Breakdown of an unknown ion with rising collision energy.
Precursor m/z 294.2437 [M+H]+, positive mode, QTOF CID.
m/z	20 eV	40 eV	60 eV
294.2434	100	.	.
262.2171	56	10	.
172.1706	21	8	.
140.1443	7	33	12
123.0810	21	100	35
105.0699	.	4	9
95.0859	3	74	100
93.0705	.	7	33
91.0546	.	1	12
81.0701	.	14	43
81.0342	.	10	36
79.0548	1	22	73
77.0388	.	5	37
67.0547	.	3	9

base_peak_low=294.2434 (C18H32NO2+); base_peak_high=95.0859 (C7H11+)
Fragment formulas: 262.2171 C17H28NO+, 172.1706 C10H22NO+, 140.1443 C9H18N+, 123.0810 C8H11O+, 95.0859 C7H11+, 93.0705 C7H9+, 91.0546 C7H7+, 81.0701 C6H9+
Neutral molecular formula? C18H31NO2
Molecular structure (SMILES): COCCC1(CNC(=O)C2C3CCCCC32)CCCCC1
Putative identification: N-{[1-(2-methoxyethyl)cyclohexyl]methyl}bicyclo[4.1.0]heptane-7-carboxamide
